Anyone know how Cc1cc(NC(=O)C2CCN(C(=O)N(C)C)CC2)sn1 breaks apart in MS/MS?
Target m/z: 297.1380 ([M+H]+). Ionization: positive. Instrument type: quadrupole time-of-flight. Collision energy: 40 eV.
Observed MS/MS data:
tall (over 30%): m/z 84.0809 [C5H10N+]; 112.0763 [C6H10NO+]; 141.0124 [C5H5N2OS+]
medium (5 to 30%): m/z 72.0444 [C3H6NO+]; 94.0656 [C6H8N+]; 110.0602 [C6H8NO+]; 115.0331 [C4H7N2S+]
short (up to 5%): m/z 99.9853; 209.0746 [C10H13N2OS+]
